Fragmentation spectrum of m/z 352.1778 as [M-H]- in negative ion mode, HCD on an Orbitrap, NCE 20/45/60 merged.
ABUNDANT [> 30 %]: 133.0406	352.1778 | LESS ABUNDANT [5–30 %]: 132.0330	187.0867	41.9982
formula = C19H23N5O2
fragments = 133.0406 C7H5N2O-, 132.0330 C7H4N2O-, 41.9982 CNO-
smiles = CCn1nc(C)cc1C(=O)N1CCC(n2c(=O)[nH]c3ccccc32)CC1
